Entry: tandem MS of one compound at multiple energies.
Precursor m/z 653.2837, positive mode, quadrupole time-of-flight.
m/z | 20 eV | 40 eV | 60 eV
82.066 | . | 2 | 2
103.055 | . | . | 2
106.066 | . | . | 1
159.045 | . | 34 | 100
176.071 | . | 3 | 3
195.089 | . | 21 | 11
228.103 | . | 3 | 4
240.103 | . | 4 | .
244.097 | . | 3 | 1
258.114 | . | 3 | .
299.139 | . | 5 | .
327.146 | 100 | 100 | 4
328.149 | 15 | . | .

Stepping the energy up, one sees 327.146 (C17H19N4O3+) lose its lead to 159.045 (C10H7O2+).
Adduct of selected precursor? [2M+H]+
Major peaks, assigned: 327.146 C17H19N4O3+; 195.089 C8H11N4O2+; 159.045 C10H7O2+
Assigned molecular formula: C17H18N4O3
Candidate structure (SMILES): Cc1c(C(=O)N2CCC(O)(Cn3ccnn3)C2)oc2ccccc12
